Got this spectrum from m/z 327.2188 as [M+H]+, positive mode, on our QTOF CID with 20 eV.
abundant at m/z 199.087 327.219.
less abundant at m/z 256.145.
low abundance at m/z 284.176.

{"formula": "C19H26N4O", "name": "1-ethyl-4-[5-methyl-1-(2-methylphenyl)-1H-pyrazole-4-carbonyl]-1,4-diazepane", "smiles": "CCN1CCCN(C(=O)c2cnn(-c3ccccc3C)c2C)CC1"}
